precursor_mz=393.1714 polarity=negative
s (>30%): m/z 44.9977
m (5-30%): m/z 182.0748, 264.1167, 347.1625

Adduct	[M+HCOO]-
Neutral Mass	348.1732
Formula	C16H24N6OS
Fragments	264.1167 C13H18N3OS-
Smiles	Cn1ncnc1C1(O)CCN(c2nc(C3CCCCC3)ns2)CC1
Instrument	Orbitrap ID-X
Collision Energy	NCE 20%
